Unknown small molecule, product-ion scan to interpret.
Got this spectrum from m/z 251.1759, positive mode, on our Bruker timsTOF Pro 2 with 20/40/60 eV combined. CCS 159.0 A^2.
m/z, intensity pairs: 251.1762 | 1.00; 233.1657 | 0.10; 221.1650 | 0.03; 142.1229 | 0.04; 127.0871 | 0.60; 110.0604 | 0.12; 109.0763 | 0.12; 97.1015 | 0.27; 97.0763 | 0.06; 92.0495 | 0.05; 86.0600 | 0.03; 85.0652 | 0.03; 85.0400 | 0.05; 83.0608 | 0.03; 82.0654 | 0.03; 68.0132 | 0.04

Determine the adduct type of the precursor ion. [M+H]+
Which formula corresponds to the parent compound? C14H22N2O2
Give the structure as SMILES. C1CCCC(c2nc(CC3CCCO3)no2)CC1
